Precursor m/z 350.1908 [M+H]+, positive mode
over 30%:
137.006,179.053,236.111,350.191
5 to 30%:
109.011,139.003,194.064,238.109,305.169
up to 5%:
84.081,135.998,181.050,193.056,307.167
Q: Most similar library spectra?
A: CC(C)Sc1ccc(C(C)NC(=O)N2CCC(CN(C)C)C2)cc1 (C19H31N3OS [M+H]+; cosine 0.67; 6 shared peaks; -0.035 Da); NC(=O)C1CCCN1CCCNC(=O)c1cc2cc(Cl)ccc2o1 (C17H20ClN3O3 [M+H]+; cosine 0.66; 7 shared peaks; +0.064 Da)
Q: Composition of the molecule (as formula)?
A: C18H27N3O2S
Q: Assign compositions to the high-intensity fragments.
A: 305.169 C17H25N2OS+, 236.111 C13H18NOS+, 179.053 C10H11OS+, 137.006 C7H5OS+, 109.011 C6H5S+
Q: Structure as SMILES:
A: CC(C)Sc1ccc(C(=O)NCCCN2CCCC2C(N)=O)cc1
Q: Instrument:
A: Bruker timsTOF Pro 2
Q: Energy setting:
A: stepped 20/40/60 eV
Q: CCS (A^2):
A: 193.5
